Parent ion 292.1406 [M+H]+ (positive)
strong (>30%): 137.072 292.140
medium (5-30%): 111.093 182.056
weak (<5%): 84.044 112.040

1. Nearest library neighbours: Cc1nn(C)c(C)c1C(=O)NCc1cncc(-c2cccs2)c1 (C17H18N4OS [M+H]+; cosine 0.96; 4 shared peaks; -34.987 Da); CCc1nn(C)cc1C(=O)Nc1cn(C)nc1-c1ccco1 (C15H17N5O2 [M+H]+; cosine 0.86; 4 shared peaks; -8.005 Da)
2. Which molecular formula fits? C13H17N5O3
3. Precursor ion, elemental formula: C13H18N5O3+
4. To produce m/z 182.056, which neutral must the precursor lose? C6H10N2
5. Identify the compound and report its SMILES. Cc1nn(C)c(C)c1C(=O)N1CCOCC1c1ncon1
6. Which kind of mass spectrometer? Bruker timsTOF Pro 2
7. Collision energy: 20 eV
8. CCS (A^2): 167.3
